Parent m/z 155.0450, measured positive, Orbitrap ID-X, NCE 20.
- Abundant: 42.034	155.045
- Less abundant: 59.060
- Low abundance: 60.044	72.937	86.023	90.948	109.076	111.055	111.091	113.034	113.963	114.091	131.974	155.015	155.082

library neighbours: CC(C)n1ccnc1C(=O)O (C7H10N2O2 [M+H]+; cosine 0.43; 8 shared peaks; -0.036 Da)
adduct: [M+H]+
candidate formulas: C4H8F2N2S (+0.6 ppm), C6H6N2O3 (-0.8 ppm)
formula: C6H6N2O3
precursor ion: C6H7N2O3+
groups: carboxylic acid; pyrimidine
smiles: OC(=O)c1cc(=O)n(C)cn1
